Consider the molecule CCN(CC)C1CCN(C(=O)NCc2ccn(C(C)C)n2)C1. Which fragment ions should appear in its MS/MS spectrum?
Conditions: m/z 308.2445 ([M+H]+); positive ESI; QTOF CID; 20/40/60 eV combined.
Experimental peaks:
large (> 30 %)	143.155 [C8H19N2+]
medium (5–30 %)	81.046 [C4H5N2+], 115.123 [C6H15N2+], 123.092 [C7H11N2+], 141.103 [C7H13N2O+]
small (≤ 5 %)	70.066 [C4H8N+], 72.081 [C4H10N+], 74.098 [C4H12N+], 86.098 [C5H12N+], 98.097 [C6H12N+], 114.128 [C7H16N+], 166.098 [C8H12N3O+], 169.135 [C9H17N2O+], 308.245 [C16H30N5O+]
